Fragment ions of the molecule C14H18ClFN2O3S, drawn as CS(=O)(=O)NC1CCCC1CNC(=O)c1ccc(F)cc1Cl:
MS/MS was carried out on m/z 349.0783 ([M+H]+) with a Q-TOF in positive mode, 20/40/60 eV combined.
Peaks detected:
peaks = [(156.9863, 100), (254.0746, 27, "C13H14ClFNO+"), (128.9909, 18, "C6H3ClF+"), (349.0784, 17, "C14H19ClFN2O3S+"), (186.0125, 4, "C8H6ClFNO+"), (174.0128, 3), (108.9847, 3)]
CCS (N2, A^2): 173.1
